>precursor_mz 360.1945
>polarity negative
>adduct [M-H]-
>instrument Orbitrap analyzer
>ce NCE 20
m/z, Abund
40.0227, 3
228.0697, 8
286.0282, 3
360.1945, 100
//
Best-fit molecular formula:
C20H23N7
Structure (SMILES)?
Cc1nc(C2CCCN(c3nc(-c4cccnc4)nc4c3CCC4)C2)n[nH]1
